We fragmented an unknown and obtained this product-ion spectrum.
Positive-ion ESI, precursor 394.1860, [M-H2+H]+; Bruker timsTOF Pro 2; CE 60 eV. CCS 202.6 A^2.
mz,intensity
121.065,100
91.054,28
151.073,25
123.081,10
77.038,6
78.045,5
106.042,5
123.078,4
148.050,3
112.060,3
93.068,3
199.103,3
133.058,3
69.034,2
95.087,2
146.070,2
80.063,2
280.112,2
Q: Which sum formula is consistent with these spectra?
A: C21H25N5O3
Q: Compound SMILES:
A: COc1ccc(Cn2ncc3cc(C(=O)N(C)C4CCNC4)cnc32)c(OC)c1
